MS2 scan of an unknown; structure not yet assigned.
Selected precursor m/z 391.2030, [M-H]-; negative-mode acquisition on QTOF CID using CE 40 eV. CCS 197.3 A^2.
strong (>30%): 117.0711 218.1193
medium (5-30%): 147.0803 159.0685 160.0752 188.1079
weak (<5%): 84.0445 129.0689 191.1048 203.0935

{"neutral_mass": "392.2100", "precursor_ion": "C24H27N2O3-", "fragments": "218.1193 C13H16NO2-, 147.0803 C10H11O-, 117.0711 C9H9-", "formula": "C24H28N2O3", "rdbe": "12", "groups": "amide, methoxy, benzene ring", "smiles": "c1cc(OC)cc(C2(CNC(=O)CC3c4ccccc4CCN3C(C)=O)CC2)c1"}
